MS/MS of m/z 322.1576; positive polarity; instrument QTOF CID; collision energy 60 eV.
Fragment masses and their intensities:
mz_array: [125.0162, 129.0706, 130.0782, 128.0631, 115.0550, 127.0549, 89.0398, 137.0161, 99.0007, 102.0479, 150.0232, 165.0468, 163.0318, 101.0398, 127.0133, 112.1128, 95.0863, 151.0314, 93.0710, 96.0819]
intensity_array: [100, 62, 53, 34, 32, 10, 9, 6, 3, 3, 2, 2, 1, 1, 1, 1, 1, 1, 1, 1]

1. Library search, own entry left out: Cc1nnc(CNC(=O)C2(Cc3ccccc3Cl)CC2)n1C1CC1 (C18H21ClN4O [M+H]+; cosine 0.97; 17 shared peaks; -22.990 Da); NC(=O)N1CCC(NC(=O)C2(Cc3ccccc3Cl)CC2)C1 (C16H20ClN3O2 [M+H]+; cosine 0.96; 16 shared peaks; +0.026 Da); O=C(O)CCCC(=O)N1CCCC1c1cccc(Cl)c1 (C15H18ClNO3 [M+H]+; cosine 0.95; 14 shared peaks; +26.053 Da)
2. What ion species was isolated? [M+H]+
3. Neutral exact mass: 321.1496
4. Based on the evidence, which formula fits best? C18H24ClNO2
5. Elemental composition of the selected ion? C18H25ClNO2+
6. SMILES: CC(O)C1CCN(C(=O)C2(Cc3cccc(Cl)c3)CC2)CC1
